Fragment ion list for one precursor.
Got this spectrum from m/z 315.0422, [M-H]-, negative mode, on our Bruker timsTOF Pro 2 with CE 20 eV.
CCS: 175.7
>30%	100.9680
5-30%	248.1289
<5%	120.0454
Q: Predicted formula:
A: C13H11F3N2O2S
Q: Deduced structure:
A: O=C(NCCSC(F)(F)F)c1cc2ccccc2c(=O)[nH]1
